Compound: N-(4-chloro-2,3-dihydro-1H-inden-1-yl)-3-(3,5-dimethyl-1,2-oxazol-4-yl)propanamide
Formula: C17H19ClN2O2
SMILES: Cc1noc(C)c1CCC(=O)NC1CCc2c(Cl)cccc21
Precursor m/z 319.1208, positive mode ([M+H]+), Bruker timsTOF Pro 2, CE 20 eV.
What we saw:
[110.0605, 9](C6H8NO+)  [127.0870, 4](C6H11N2O+)  [151.0317, 54](C9H8Cl+)
[152.0713, 8](C8H10NO2+)  [169.0980, 100](C8H13N2O2+)  [319.1214, 39](C17H20ClN2O2+)
Collision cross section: 175.5
